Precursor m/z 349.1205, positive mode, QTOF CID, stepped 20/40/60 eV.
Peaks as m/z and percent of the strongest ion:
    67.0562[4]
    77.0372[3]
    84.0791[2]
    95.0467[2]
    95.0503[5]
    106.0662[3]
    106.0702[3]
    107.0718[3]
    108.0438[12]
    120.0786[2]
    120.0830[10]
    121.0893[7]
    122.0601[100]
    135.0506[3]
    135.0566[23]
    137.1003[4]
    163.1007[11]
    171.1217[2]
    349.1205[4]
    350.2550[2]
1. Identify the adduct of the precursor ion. [M+H]+
2. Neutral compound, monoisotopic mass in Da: 348.1144
3. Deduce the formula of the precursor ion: C17H21N2O4S+
4. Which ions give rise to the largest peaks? 163.1007 C10H13NO+, 122.0601 C7H8NO+, 121.0893 C8H11N+, 108.0438 C6H6NO+, 106.0662 C7H8N+, 95.0503 C6H7O+, 67.0562 C5H7+
5. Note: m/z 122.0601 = C7H8NO+
6. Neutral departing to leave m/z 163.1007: C7H8NO3S
7. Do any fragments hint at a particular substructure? 77.0372 = phenyl
8. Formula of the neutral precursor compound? C17H20N2O4S
9. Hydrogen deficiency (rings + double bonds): 9
10. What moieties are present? amide, methoxy, aniline nitrogen, sulfonamide, benzene ring
11. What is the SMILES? c1(NS(=O)(=O)c2c(C)cc(NC(C)=O)cc2C)ccc(OC)cc1
